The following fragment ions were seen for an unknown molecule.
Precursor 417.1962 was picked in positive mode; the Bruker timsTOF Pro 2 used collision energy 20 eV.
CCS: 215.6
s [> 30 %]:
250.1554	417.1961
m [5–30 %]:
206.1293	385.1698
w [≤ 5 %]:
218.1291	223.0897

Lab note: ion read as [M+H]+, so M = 417.1962 - 1.0073 = 416.1889 Da.
Elemental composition C21H28N4O3S (+1.7 ppm, RDBE 10), picked from 126 formulas within 10 ppm.
Diagnostic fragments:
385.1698 C20H25N4O2S+, loss of methanol (CH4O)
250.1554 C13H20N3O2+, loss of C8H9NOS
206.1293 C11H16N3O+, loss of C10H13NO2S
Interpreted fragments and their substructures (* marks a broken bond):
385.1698 *C1(c2nc(C3CC3)no2)CCN(C(C)C(=O)Nc2cccc(SC)c2)CC1
250.1554 *C(C)N1CCC(OC)(c2nc(C3CC3)no2)CC1
In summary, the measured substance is COC1(c2nc(C3CC3)no2)CCN(C(C)C(=O)Nc2cccc(SC)c2)CC1, of composition C21H28N4O3S.
